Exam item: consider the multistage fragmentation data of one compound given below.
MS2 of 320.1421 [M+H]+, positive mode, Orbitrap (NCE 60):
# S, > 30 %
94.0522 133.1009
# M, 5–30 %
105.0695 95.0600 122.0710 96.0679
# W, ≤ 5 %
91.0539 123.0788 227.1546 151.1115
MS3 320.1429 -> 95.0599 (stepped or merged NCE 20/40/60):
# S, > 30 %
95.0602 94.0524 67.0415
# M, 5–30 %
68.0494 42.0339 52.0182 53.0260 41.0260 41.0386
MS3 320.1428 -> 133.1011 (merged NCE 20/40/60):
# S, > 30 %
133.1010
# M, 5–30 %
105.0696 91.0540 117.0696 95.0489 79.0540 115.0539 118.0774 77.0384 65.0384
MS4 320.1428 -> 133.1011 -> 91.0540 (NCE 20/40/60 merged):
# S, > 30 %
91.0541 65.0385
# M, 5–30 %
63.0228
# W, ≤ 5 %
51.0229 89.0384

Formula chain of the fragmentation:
C16H22N3O2S+ -(C11H15NO2S)-> C5H7N2+
C16H22N3O2S+ -(C6H9N3O2S)-> C10H13+ -(C3H6)-> C7H7+
Formula: C16H21N3O2S
Smiles: Cc1cc(C)c(C)c(S(=O)(=O)N2CCc3nc[nH]c3C2)c1C
Name: 5-(2,3,5,6-TETRAMETHYLBENZENESULFONYL)-1H,4H,5H,6H,7H-IMIDAZO[4,5-C]PYRIDINE
